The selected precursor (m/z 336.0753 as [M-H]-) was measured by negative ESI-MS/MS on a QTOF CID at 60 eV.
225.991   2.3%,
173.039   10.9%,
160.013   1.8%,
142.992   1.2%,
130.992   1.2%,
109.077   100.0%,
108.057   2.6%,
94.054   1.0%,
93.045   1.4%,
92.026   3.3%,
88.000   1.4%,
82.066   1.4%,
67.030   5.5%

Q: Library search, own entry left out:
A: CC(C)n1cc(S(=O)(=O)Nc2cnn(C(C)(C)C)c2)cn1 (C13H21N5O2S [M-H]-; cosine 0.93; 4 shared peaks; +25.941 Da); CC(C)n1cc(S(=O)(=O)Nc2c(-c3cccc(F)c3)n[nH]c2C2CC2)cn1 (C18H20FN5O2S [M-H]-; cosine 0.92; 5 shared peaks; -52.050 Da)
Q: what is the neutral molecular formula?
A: C11H14F3N5O2S
Q: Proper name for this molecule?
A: N-[1-methyl-3-(trifluoromethyl)-1H-pyrazol-4-yl]-1-(propan-2-yl)-1H-pyrazole-4-sulfonamide
Q: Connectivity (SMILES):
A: FC(F)(F)c1nn(C)cc1NS(=O)(=O)c1cnn(C(C)C)c1
